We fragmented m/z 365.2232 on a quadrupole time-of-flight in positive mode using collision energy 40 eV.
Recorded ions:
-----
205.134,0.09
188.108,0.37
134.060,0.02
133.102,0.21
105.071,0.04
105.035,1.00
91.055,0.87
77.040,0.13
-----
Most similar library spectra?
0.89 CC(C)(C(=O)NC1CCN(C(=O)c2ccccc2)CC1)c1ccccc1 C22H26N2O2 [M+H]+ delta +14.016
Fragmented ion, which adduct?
[M+H]+
Monoisotopic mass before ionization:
364.2151
Which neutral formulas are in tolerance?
C16H28N8S (+0.4 ppm), C20H29FN2O3 (-0.8 ppm), C23H28N2O2 (+2.3 ppm), C17H30F2N2O4 (-4.0 ppm), C20H32N2O2S (-6.9 ppm); 33 CHNOPSFCl formulas within 10 ppm
What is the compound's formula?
C23H28N2O2
Exercise: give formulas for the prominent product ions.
188.108 C12H14NO+; 133.102 C10H13+; 105.035 C7H5O+; 91.055 C7H7+; 77.040 C6H5+
Connectivity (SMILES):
CC(C)C(C(=O)NC1CCN(C(=O)c2ccccc2)CC1)c1ccccc1
